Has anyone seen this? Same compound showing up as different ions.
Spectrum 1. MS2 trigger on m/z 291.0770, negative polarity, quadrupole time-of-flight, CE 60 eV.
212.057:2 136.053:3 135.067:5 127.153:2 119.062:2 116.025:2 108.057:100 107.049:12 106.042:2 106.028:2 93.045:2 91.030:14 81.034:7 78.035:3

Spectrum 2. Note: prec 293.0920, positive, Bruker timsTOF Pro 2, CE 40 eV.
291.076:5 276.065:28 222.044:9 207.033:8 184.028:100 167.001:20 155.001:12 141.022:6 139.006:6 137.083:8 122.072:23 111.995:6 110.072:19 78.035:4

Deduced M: 292.0843 from 291.0770 as [M-H]-, 292.0847 from 293.0920 as [M+H]+.
Q: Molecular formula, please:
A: C12H13ClN6O
Q: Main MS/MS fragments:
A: from the [M+H]+ precursor, 276.065 C12H11ClN5O+, 184.028 C7H7ClN3O+, 167.001 C7H4ClN2O+, 122.072 C6H8N3+, 110.072 C5H8N3+
Q: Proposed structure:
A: NC(=O)c1cnc(N2CCC(c3nnc[nH]3)C2)c(Cl)c1
